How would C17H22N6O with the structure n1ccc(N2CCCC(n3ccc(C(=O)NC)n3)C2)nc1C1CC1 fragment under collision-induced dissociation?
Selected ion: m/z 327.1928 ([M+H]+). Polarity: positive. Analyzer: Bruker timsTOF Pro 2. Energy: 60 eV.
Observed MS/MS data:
Tall at m/z 174.103,80.050.
Medium at m/z 119.061,148.088,202.135,158.072,108.081,107.061.
CCS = 179.8
